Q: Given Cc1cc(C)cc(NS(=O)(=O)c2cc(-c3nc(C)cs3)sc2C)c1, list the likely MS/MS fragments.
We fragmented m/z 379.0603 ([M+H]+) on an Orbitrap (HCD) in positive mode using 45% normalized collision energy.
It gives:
210.004 (10)
195.017 (100) = C9H9NS2+
194.009 (30) = C9H8NS2+
179.994 (20) = C8H6NS2+
174.037 (6)
149.029 (12)
121.088 (94) = C8H11N+
120.080 (15) = C8H10N+
